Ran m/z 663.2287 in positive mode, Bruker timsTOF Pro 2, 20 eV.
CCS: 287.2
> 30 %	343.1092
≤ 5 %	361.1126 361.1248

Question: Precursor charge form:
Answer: [2M+Na]+
Question: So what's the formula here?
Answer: C16H20N2O3S
